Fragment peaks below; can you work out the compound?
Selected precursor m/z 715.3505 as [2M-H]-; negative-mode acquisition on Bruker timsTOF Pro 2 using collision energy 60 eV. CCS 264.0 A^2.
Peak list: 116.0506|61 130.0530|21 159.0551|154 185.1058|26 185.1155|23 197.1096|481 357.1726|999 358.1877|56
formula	C22H22N4O
groups	amide; nitrile; benzene ring; piperidine; imidazole
smiles	Cc1cc(C#N)ccc1C(=O)N1CCC(Cc2nc3ccccc3[nH]2)CC1
